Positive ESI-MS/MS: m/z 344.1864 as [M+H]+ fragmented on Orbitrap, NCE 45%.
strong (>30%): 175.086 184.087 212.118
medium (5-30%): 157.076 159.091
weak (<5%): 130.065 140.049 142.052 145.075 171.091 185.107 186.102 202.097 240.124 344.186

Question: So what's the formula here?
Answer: C21H21N5
Question: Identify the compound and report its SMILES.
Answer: Cc1nc2ccccc2n1C1CN(c2nc3c(cc2C#N)CCCC3)C1
